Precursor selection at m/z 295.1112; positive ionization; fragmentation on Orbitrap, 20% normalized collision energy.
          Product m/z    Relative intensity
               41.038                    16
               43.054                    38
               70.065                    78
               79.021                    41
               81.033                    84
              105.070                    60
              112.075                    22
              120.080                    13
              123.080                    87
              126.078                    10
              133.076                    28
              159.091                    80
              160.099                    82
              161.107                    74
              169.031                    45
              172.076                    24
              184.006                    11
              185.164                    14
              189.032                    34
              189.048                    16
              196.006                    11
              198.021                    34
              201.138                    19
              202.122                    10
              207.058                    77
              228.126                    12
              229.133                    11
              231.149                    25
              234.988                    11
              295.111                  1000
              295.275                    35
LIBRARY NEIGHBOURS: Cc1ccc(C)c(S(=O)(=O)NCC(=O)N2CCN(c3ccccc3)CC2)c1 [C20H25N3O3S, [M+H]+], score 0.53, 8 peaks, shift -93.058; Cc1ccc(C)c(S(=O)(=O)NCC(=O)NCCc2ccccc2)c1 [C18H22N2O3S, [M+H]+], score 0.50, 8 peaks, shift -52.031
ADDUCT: [M+H]+
FORMULA: C14H18N2O3S
